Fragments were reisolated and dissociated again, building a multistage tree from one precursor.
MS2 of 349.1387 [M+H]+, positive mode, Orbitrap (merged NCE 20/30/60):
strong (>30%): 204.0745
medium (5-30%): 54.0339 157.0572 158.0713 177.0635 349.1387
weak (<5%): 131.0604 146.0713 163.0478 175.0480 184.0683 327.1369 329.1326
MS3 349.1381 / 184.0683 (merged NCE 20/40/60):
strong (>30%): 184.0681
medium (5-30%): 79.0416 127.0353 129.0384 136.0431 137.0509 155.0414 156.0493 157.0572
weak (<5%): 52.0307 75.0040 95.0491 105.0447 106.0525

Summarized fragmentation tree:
C16H16F3N6+, minus C8H8FN3 gives C8H8F2N3+
FORMULA	C16H15F3N6
SMILES	FC(F)(F)c1cc2n(n1)CCN(Cc1nncn1-c1ccccc1)C2
